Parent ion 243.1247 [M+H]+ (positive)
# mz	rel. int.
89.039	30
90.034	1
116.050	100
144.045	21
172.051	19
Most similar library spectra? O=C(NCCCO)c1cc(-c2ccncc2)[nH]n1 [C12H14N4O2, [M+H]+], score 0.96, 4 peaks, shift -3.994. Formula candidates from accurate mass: C13H14N4O (+2.7 ppm), C12H19ClN2O (-4.8 ppm), C10H20F2O2S (+9.2 ppm), C9H20ClFN2O2 (-9.5 ppm); 13 CHNOPSFCl formulas within 10 ppm. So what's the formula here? C13H14N4O. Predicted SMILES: O=C(NCC1CC1)c1cc(-c2ccncc2)[nH]n1. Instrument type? Bruker timsTOF Pro 2. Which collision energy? 40 eV. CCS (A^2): 164.1.
